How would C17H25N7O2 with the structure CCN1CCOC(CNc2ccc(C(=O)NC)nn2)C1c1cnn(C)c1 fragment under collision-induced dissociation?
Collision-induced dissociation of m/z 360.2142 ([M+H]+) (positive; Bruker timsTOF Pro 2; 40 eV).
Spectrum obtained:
{70.0654(6) C4H8N+ / 72.0807(62) C4H10N+ / 95.0604(43) C5H7N2+ / 109.0763(50) C6H9N2+ / 119.0608(6) C7H7N2+ / 121.0763(5) C7H9N2+ / 123.0917(6) C7H11N2+ / 125.0713(100) C6H9N2O+ / 137.0715(7) C7H9N2O+ / 137.1075(5) C8H13N2+ / 165.0775(82) C7H9N4O+ / 189.0771(6) C9H9N4O+ / 196.1446(38) C10H18N3O+ / 208.1449(10) C11H18N3O+ / 271.1298(17) C13H15N6O+ / 284.1131(5) C14H14N5O2+}
CCS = 188.5
